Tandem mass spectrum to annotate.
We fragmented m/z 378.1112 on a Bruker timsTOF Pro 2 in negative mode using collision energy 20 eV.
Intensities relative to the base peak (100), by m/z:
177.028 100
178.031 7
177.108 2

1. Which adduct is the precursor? [M-H]-
2. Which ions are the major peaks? 177.028 C6H4F3N2O-
3. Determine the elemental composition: C15H20F3N3O3S
4. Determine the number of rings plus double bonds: 6
5. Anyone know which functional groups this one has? amide, pyrimidine, trifluoromethyl
6. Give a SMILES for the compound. CN(C(=O)CS(=O)Cc1nc(O)cc(C(F)(F)F)n1)C1CCCCC1
